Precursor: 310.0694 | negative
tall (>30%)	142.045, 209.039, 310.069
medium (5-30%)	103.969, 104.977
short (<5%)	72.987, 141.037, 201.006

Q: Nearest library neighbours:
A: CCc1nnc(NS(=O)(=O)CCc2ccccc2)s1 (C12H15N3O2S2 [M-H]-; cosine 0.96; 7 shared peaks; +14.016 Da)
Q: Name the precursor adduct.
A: [M-H]-
Q: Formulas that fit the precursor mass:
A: C13H17N3O2S2 (+1.5 ppm), C10H13ClF3N5O (+1.9 ppm), C13H12ClF2N5 (+5.6 ppm), C11H8F3N7O (+7.8 ppm); 59 CHNOPSFCl formulas within 10 ppm
Q: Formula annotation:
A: C13H17N3O2S2
Q: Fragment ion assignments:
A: 142.045 C5H8N3S-; 141.037 C7H9OS-
Q: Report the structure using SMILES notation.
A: CC(C)c1nnc(NS(=O)(=O)CCc2ccccc2)s1
Q: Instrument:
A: Bruker timsTOF Pro 2
Q: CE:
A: 20/40/60 eV combined
Q: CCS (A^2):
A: 174.8
